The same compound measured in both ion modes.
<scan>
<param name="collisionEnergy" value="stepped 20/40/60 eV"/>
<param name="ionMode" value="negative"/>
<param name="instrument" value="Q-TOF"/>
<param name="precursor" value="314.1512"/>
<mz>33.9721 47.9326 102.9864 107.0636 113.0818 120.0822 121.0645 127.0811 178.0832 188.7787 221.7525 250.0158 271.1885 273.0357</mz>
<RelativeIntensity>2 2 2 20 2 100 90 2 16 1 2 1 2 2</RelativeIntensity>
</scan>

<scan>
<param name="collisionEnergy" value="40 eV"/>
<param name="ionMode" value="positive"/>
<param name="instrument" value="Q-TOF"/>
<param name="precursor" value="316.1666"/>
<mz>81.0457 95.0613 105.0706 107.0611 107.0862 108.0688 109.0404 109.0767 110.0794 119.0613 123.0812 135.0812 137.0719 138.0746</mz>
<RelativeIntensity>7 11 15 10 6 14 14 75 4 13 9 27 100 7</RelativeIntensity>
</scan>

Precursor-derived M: 315.1585 from 314.1512 as [M-H]-, 315.1593 from 316.1666 as [M+H]+.
- Molecular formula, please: C17H21N3O3
- Assigned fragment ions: from the [M+H]+ precursor, 137.0719 C7H9N2O+, 135.0812 C9H11O+, 109.0767 C6H9N2+, 109.0404 C5H5N2O+, 105.0706 C8H9+
- Putative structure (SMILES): Cc1ccc(OCC(=O)NC2(c3ncc[nH]3)CCOC2)cc1C
